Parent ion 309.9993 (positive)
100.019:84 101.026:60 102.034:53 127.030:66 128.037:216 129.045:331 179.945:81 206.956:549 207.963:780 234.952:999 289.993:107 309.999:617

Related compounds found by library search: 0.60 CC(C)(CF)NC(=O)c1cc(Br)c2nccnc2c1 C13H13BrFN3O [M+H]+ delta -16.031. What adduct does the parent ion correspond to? [M+H]+. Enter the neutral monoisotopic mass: 308.9913. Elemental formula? C12H9BrFN3O. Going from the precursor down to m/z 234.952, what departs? C3H6FN. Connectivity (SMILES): O=C(NC1CC1F)c1cc(Br)c2nccnc2c1. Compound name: 8-bromo-N-[(1R,2S)-2-fluorocyclopropyl]quinoxaline-6-carboxamide. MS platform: Bruker timsTOF Pro 2. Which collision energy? stepped 20/40/60 eV. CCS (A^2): 161.5.
